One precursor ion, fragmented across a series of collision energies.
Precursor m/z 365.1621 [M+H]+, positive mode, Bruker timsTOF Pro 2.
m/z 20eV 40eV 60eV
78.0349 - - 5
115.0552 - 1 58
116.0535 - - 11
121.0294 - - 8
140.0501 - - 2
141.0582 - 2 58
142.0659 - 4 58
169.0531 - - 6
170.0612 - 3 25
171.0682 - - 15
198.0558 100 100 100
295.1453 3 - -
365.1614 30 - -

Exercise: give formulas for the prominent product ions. 198.0558 C12H8NO2+; 170.0612 C11H8NO+; 142.0659 C10H8N+; 141.0582 C10H7N+
Provide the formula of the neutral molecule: C20H20N4O3
What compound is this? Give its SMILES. n1ocnc1C1CCCCCN1C(=O)c1ccc(Oc2cccnc2)cc1
